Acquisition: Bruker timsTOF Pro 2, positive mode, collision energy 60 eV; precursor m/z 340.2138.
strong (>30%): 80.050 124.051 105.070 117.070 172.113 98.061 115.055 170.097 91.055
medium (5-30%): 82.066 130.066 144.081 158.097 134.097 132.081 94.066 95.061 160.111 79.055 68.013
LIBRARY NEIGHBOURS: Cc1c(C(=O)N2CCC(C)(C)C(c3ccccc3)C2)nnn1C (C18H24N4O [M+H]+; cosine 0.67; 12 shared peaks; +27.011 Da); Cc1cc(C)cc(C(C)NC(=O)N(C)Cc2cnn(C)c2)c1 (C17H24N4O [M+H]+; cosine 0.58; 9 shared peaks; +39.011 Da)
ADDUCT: [M+H]+
CANDIDATE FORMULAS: C16H34FNOS2 (-0.2 ppm), C19H25N5O (+1.8 ppm), C19H33NS2 (+3.2 ppm), C11H29N7O3S (+3.7 ppm), C16H31F2NO2S (+6.4 ppm); 22 CHNOPSFCl formulas within 10 ppm
FORMULA: C19H25N5O
DIAGNOSTIC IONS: 91.055 = benzyl/tropylium
SMILES: N1(C(=O)c2cn(CC)nn2)CCC(N2CCc3ccccc3C2)CC1
